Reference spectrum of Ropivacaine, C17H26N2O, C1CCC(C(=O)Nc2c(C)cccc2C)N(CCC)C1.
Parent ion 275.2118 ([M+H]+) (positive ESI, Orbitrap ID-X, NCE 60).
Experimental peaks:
Mass      INTENSITY assignment
126.127   100       C8H16N+
84.080    33        C5H10N+
98.096    10        C6H12N+
56.049    6         C3H6N+
